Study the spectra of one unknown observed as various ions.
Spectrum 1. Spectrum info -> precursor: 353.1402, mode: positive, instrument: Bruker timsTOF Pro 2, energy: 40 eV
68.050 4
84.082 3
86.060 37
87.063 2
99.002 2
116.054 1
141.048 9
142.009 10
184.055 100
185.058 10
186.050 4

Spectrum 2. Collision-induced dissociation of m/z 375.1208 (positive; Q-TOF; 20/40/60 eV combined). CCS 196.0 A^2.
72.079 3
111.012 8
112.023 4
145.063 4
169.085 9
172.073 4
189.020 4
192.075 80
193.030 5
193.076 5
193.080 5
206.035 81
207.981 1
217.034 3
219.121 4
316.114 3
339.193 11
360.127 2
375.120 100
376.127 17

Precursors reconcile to 352.1329 from 353.1402 as [M+H]+, 352.1316 from 375.1208 as [M+Na]+.
Question: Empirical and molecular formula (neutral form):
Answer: C14H20N6O3S
Question: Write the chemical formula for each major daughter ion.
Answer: from the [M+H]+ precursor, 184.055 C7H10N3OS+; 142.009 C4H4N3OS+; 141.048 C6H9N2S+; 86.060 C4H8NO+; 68.050 C4H6N+
Question: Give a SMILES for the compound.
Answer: o1nc(C)nc1C1CC(O)CN1C(=O)Nc1nnc(CC(C)C)s1
